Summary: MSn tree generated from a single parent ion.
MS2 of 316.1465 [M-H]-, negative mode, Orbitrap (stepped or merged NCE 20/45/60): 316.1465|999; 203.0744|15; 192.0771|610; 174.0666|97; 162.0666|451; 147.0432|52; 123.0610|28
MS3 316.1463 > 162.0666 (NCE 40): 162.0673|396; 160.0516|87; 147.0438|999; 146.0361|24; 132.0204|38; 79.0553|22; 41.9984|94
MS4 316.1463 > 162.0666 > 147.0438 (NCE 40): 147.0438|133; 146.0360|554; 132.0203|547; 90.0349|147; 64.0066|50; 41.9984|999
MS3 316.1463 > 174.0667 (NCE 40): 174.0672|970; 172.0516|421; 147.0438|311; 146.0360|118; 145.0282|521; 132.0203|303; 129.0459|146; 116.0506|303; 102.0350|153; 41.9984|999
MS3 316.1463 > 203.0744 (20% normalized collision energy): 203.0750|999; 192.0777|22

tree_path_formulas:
C17H19FN3O2- -(C9H11FO)-> C8H8N3O- -(CH3)-> C7H5N3O-
C17H19FN3O2- -(C8H11FO)-> C9H8N3O-
Formula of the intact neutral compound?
C17H20FN3O2
Assigned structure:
Cc1cc(C(=O)Nc2cc(C3CCOCC3)[nH]n2)cc(C)c1F
